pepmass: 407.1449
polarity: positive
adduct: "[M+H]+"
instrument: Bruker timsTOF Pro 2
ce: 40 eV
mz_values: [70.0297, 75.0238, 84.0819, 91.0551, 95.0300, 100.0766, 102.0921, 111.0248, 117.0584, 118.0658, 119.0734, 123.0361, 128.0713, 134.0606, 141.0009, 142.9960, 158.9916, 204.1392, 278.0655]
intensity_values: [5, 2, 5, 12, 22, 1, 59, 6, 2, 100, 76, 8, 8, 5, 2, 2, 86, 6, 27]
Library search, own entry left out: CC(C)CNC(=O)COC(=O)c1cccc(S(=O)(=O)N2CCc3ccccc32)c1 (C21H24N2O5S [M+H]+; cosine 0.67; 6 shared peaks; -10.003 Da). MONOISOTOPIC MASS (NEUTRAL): 406.1363. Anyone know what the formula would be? C20H23FN2O4S. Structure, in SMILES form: CC1CN(C(=O)C(Cc2ccccc2)NS(=O)(=O)c2ccccc2F)CCO1. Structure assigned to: 2-fluoro-N-[1-(2-methylmorpholin-4-yl)-1-oxo-3-phenylpropan-2-yl]benzene-1-sulfonamide.
